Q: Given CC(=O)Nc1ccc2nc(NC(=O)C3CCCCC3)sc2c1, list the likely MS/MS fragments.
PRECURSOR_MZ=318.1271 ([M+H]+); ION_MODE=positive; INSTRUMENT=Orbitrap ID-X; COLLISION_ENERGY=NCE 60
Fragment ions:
strong (>30%): 55.054 [C4H7+] 83.085 [C6H11+] 166.043 [C7H8N3S+] 208.054 [C9H10N3OS+]
medium (5-30%): 167.027
weak (<5%): 133.063
